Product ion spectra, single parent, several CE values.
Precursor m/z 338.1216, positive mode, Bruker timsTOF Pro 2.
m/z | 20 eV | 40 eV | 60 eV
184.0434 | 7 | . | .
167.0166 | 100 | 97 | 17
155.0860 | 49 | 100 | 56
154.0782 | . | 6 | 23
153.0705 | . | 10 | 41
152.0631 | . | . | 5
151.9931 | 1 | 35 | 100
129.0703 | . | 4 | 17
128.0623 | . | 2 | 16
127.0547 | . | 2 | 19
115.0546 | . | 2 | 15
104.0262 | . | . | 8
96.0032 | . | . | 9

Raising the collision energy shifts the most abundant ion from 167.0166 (C8H7O2S+) to 151.9931 (C7H4O2S+).
How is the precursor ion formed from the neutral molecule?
[M+H]+
Label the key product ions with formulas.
167.0166 C8H7O2S+; 155.0860 C12H11+; 154.0782 C12H10+; 153.0705 C12H9+; 151.9931 C7H4O2S+; 129.0703 C10H9+; 128.0623 C10H8+; 127.0547 C10H7+
Molecular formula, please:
C20H19NO2S
Compound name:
2-methanesulfinyl-N-[1-(naphthalen-2-yl)ethyl]benzamide
Report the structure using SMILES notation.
CC(NC(=O)c1ccccc1S(C)=O)c1ccc2ccccc2c1
